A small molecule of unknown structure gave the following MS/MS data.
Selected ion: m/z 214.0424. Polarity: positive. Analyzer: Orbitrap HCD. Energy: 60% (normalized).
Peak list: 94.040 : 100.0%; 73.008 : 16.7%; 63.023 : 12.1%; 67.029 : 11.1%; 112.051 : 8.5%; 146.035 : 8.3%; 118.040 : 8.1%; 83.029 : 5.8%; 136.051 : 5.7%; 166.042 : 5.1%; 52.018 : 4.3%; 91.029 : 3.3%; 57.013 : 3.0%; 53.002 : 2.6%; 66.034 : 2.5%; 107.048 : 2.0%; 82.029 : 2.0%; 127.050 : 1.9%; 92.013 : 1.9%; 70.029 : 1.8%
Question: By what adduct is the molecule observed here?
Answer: [M+H]+
Question: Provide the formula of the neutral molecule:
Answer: C8H5F2N3O2
Question: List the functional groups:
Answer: carboxylic acid; pyrazole; pyrimidine
Question: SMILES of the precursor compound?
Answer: O=C(O)c1cnc2ccnn2c1C(F)F
